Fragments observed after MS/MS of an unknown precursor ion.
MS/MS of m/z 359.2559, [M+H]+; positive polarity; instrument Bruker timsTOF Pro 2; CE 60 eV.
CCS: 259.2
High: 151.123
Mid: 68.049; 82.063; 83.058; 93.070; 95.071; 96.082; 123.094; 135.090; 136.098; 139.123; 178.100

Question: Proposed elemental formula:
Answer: C19H30N6O
Question: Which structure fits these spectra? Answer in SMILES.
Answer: CCc1nn(C)c(CC)c1CNCC1CC(=O)N(C)C1c1cnn(C)c1
